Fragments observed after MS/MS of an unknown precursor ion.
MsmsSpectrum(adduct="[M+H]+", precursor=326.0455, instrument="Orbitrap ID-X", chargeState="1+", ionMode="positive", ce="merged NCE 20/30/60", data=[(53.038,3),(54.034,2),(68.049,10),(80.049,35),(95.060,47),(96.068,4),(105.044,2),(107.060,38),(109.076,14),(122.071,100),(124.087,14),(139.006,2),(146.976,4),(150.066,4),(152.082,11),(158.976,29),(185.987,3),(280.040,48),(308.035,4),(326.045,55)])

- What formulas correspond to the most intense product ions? 280.040 C13H12Cl2N3+; 158.976 C7H5Cl2+; 124.087 C6H10N3+; 122.071 C6H8N3+; 109.076 C6H9N2+; 107.060 C6H7N2+; 95.060 C5H7N2+; 80.049 C5H6N+
- Molecular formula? C14H13Cl2N3O2
- Can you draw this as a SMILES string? O=C(C(O)c1cc(Cl)cc(Cl)c1)N1CCc2[nH]ncc2C1
